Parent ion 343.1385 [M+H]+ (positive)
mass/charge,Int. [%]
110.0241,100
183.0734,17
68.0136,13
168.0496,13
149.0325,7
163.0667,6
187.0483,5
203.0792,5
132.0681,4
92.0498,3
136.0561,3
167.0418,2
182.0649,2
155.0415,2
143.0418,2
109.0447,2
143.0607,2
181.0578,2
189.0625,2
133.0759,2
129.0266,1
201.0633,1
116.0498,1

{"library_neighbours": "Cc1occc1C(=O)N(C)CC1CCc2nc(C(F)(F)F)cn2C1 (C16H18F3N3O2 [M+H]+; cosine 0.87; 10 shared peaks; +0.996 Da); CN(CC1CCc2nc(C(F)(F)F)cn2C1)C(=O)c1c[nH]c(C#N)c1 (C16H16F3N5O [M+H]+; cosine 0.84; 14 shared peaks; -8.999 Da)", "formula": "C15H17F3N4O2", "precursor_ion": "C15H18F3N4O2+", "fragments": "183.0734 C9H9F2N2+; 110.0241 C5H4NO2+; 68.0136 C3H2NO+", "rdbe": "8", "groups": "amide, imidazole, trifluoromethyl", "smiles": "Cc1ocnc1C(=O)N(C)CC1CCc2nc(C(F)(F)F)cn2C1", "name": "N,5-dimethyl-N-{[2-(trifluoromethyl)-5H,6H,7H,8H-imidazo[1,2-a]pyridin-6-yl]methyl}-1,3-oxazole-4-carboxamide", "instrument": "Bruker timsTOF Pro 2", "collision_energy": "60 eV", "ccs": "167.1"}
